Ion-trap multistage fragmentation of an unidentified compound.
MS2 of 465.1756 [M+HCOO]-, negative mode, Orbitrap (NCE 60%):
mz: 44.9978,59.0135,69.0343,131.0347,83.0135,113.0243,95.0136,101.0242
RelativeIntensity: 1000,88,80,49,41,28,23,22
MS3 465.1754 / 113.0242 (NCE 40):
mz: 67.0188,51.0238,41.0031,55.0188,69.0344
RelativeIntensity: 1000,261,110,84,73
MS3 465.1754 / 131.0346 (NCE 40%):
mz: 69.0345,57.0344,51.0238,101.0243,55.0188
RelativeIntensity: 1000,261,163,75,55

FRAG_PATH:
C23H29O10-, minus C18H24O7 gives C5H5O3-
C23H29O10-, minus C18H22O6 gives C5H7O4-
Formula	C22H28O8
Smiles	C=C1C(=O)OC2C=C(C)C(OC(C)=O)CC=C(C)CC(OC(=O)C(=CCO)CO)C12
